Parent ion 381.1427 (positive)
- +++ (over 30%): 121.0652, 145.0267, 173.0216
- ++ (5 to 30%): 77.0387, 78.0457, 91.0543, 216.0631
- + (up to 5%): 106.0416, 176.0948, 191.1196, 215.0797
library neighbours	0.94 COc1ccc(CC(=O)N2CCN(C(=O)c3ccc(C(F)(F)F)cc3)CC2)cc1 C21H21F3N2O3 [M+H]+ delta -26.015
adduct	[M+H]+
neutral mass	380.1348
formula	C19H19F3N2O3
fragments	173.0216 C8H4F3O+; 145.0267 C7H4F3+; 121.0652 C8H9O+
diagnostic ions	121.0652 = methoxybenzyl; 91.0543 = benzyl/tropylium; 77.0387 = phenyl
smiles	COc1ccc(CC(=O)NCCNC(=O)c2ccc(C(F)(F)F)cc2)cc1
instrument	Bruker timsTOF Pro 2
collision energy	60 eV
ccs	195.9
